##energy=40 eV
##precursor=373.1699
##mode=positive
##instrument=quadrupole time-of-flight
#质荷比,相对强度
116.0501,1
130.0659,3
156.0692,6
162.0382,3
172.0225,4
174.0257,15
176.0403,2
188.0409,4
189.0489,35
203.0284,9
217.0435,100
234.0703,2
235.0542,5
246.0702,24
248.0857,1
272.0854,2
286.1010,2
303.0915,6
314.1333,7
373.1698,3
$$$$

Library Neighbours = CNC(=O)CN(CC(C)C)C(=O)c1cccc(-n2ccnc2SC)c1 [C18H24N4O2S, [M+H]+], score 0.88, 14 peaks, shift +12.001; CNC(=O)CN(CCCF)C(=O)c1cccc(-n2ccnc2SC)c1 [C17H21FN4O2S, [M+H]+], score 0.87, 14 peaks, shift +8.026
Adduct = [M+H]+
Formula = C19H24N4O2S
Fragments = 246.0702 C12H12N3OS+; 217.0435 C11H9N2OS+; 203.0284 C10H7N2OS+; 189.0489 C10H9N2S+; 174.0257 C9H6N2S+
Rdbe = 10
Smiles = C=C(CC)CN(CC(=O)NC)C(=O)c1cccc(-n2ccnc2SC)c1
